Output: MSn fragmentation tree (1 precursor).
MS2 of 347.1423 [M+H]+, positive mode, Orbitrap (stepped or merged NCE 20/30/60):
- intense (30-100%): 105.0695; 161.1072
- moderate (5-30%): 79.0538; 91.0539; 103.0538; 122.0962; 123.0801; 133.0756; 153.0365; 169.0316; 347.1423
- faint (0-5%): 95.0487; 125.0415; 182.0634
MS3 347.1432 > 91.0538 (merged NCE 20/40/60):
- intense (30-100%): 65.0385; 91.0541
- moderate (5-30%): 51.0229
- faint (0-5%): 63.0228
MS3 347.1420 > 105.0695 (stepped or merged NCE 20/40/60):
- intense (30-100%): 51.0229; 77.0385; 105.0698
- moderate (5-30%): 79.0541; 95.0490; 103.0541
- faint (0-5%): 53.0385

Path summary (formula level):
C18H23N2O3S+ -(C11H16N2O3S)-> C7H7+
C18H23N2O3S+ -(C10H14N2O3S)-> C8H9+
formula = C18H22N2O3S
smiles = Cc1ccc(C)c(S(=O)(=O)NCC(=O)NCCc2ccccc2)c1
